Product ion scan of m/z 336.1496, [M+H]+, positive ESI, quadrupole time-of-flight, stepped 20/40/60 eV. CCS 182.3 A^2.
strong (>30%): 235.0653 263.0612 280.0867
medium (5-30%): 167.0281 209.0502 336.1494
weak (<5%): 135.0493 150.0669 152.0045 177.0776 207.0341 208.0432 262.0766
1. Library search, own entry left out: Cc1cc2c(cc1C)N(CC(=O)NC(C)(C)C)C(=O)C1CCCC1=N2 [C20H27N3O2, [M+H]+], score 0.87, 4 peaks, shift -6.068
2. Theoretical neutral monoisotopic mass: 335.1416
3. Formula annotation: C15H21N5O2S
4. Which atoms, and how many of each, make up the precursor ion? C15H22N5O2S+
5. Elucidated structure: c1cc(-n2cnnc2SC(C)C(=O)NC(C)(C)C)cnc1OC
